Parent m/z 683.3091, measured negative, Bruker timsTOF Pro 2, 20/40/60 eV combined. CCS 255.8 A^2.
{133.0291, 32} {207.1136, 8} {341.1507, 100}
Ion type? [2M-H]-
What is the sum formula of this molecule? C19H22N2O4
What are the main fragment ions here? 341.1507 C19H21N2O4-; 207.1136 C11H15N2O2-; 133.0291 C8H5O2-
What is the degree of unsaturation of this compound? 10
Best-matching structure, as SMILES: Cc1cc(C(=O)N2CCN(C(=O)Cc3ccccc3O)CC2)c(C)o1
